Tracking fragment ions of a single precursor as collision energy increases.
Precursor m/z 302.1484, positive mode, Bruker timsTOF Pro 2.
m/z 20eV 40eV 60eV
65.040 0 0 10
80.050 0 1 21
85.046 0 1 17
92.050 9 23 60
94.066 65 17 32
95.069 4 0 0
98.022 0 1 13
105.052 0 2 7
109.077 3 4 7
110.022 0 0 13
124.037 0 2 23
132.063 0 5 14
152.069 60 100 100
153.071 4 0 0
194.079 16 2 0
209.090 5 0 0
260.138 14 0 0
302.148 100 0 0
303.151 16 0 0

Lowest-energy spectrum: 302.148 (C14H19F3N3O+) on top. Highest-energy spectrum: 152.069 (C6H9F3N+) on top.
adduct	[M+H]+
fragments	260.138 C12H17F3N3+; 194.079 C8H11F3NO+; 152.069 C6H9F3N+; 132.063 C6H8F2N+; 124.037 C4H5F3N+; 110.022 C3H3F3N+; 98.022 C2H3F3N+; 94.066 C6H8N+
formula	C14H18F3N3O
smiles	CC(=O)N1CC(NCc2cccnc2)CCC1C(F)(F)F
name	1-(5-{[(pyridin-3-yl)methyl]amino}-2-(trifluoromethyl)piperidin-1-yl)ethan-1-one
